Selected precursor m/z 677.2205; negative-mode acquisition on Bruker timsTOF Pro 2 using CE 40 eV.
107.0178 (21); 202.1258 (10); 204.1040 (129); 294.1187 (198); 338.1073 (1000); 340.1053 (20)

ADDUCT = [2M-H]-
FORMULA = C16H21NO5S
SMILES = CC(C(=O)N1CCC(c2ccccc2C(=O)O)CC1)S(C)(=O)=O
